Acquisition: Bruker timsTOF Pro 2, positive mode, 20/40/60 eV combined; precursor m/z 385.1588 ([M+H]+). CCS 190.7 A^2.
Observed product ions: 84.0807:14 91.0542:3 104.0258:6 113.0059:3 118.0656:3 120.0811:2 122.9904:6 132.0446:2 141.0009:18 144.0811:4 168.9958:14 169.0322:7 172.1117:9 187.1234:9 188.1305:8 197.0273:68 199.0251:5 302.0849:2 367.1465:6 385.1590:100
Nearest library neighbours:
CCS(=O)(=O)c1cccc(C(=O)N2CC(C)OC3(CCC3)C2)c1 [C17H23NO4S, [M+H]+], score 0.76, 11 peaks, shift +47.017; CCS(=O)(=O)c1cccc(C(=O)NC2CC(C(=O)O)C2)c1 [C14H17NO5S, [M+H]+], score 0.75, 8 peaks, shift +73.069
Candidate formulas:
C21H24N2O3S (+2.0 ppm), C12H29N6O2PS2 (-4.1 ppm), C16H24F4N2O2S (+5.4 ppm), C12H23F2N6O4P (+7.5 ppm), C19H23F3N2OS (+8.3 ppm); 112 CHNOPSFCl formulas within 10 ppm
Identify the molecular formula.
C21H24N2O3S
List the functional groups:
amide, sulfone, tertiary amine, benzene ring, pyrrolidine
2D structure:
CCS(=O)(=O)c1cccc(C(=O)N2CC3CCCN3Cc3ccccc32)c1
